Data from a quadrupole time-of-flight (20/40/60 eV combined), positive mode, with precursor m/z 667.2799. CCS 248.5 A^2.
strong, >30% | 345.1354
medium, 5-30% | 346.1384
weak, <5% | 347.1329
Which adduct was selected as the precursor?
[2M+Na]+
Mass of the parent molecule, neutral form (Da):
322.1448
Chemical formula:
C17H23ClN2O2
